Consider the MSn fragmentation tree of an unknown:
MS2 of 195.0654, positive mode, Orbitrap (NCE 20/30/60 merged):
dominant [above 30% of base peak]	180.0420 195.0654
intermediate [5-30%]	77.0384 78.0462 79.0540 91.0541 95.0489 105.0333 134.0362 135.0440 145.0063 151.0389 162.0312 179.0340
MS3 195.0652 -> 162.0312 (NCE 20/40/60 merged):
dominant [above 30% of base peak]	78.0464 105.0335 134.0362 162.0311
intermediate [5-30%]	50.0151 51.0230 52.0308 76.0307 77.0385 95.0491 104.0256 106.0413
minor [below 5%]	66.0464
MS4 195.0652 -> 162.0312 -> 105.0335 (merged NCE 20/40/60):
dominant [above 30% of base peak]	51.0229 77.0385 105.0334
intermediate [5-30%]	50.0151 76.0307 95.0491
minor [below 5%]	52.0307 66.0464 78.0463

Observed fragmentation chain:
C10H11O4+ -(CH5O)-> C9H6O3+ -(C2HO2)-> C7H5O+
Adduct	[M+H]+
Formula	C10H10O4
Smiles	COc1ccc2c(c1OC)C(=O)OC2
Name	Meconin
